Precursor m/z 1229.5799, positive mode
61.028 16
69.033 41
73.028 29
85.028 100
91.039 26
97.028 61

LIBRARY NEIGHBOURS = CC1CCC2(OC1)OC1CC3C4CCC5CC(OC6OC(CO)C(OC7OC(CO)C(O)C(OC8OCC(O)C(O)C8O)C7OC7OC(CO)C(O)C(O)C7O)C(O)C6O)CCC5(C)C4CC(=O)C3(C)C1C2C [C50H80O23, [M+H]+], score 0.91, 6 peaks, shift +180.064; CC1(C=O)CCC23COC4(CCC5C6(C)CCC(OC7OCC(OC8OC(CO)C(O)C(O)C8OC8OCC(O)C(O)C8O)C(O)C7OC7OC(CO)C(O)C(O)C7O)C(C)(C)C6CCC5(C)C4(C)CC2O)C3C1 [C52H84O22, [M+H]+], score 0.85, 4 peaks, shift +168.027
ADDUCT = [M+H]+
FORMULA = C56H92O29
FRAGMENTS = 97.028 C5H5O2+, 91.039 C3H7O3+, 85.028 C4H5O2+, 73.028 C3H5O2+, 69.033 C4H5O+, 61.028 C2H5O2+
NP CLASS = Terpenoids > Steroids
SMILES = CC1CCC2(OC1)OC1C(O)C3C4CCC5CC(OC6OC(CO)C(OC7OC(CO)C(O)C(OC8OCC(O)C(O)C8O)C7OC7OC(CO)C(O)C(OC8OC(CO)C(O)C(O)C8O)C7O)C(O)C6O)C(O)CC5(C)C4CCC3(C)C1C2C
NAME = Digitonin
REPORTED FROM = Digitalis purpurea, Digitalis lanata, Digitalis ferruginea, Digitalis ciliata
INSTRUMENT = Orbitrap ID-X
COLLISION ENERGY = NCE 60%
